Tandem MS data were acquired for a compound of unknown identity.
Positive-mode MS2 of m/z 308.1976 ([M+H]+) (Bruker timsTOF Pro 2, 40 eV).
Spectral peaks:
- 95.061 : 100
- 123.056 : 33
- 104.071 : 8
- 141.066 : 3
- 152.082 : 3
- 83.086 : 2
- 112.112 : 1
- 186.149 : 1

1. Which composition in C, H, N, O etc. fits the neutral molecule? C16H25N3O3
2. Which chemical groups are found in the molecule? ester, amide, pyrazole
3. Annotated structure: CCOC(=O)CN(C(=O)Cc1cnn(C)c1)C1CCCCC1
4. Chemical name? ethyl 2-[N-cyclohexyl-2-(1-methyl-1H-pyrazol-4-yl)acetamido]acetate
